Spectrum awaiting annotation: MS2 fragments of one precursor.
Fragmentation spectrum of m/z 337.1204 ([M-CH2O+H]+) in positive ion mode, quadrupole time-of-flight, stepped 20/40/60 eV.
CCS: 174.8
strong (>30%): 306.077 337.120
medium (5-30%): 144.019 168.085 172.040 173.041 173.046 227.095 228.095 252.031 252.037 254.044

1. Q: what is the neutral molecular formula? C15H21F3N2O3S
2. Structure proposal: c1(N2CCC(NCCO)CC2)ccc(S(C)(=O)=O)cc1C(F)(F)F
